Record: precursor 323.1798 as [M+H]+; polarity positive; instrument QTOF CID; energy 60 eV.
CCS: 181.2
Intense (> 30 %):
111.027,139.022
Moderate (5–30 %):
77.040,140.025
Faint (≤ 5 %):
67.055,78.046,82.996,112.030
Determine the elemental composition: C17H26N2O2S
Key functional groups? amide; primary amine; piperidine; thiophene
Inferred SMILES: Cc1scc(C(=O)N2CCC(C3CC(N)CCO3)CC2)c1C
